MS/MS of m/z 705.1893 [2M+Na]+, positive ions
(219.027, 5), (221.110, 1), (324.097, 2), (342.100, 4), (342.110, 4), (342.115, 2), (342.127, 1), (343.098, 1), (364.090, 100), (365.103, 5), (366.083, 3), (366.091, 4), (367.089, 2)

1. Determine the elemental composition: C18H16FN3OS
2. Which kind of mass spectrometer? Bruker timsTOF Pro 2
3. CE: 40 eV
4. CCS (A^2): 264.5
